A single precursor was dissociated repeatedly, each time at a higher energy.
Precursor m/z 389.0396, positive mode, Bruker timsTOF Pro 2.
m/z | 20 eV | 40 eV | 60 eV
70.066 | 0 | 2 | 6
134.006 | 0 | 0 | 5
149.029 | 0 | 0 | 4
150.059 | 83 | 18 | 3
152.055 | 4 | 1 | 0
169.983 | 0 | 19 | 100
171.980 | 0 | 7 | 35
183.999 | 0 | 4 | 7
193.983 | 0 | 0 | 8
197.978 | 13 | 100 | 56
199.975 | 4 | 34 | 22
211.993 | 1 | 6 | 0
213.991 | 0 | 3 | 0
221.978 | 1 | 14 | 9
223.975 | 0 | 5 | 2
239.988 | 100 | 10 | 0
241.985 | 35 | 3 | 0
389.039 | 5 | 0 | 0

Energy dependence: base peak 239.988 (C10H7ClNO2S+) at low CE -> 169.983 (C7H5ClNS+) at high CE.
Adduct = [M+H]+
Fragments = 239.988 C10H7ClNO2S+; 221.978 C10H5ClNOS+; 197.978 C8H5ClNOS+; 169.983 C7H5ClNS+; 150.059 C5H12NO2S+
Formula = C15H17ClN2O4S2
Name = 2-(6-chloro-3-oxo-3,4-dihydro-2H-1,4-benzothiazin-2-yl)-N-(1,1-dioxo-1lambda6-thiolan-3-yl)-N-methylacetamide
Smiles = CN(C(=O)CC1Sc2ccc(Cl)cc2NC1=O)C1CCS(=O)(=O)C1
